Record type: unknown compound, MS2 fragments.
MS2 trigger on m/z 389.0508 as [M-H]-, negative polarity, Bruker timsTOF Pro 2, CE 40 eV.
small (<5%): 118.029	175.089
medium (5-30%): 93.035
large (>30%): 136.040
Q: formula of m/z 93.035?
C6H5O-
Deduce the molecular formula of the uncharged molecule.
C18H19BrN2O3
Structural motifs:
amide, benzene ring, aryl bromide
What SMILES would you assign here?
C(Oc1ccc(C(N)=O)cc1)C(=O)NC(CC)c1ccc(Br)cc1
